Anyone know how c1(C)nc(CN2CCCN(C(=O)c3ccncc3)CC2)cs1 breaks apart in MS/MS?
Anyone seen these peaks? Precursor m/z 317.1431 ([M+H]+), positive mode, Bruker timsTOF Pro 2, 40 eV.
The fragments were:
+++, > 30 %: 112.0220
++, 5–30 %: 106.0293 / 70.9951
+, ≤ 5 %: 175.0874 / 163.0880 / 98.0842
